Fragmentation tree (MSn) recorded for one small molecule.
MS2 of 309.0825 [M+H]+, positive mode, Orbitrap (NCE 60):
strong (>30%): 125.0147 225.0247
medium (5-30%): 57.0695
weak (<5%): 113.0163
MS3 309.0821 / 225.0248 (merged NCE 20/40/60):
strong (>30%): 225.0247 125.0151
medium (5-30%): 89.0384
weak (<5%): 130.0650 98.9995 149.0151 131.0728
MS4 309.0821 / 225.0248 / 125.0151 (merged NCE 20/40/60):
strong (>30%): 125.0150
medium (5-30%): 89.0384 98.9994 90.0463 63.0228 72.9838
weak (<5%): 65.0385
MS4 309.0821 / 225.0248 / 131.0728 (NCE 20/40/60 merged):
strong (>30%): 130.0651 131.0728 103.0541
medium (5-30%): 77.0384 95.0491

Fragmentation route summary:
C15H18ClN2OS+, minus C5H8O gives C10H10ClN2S+, minus C3H4N2S gives C7H6Cl+
formula: C15H17ClN2OS
smiles: CCCCC(=O)Nc1ncc(Cc2ccccc2Cl)s1
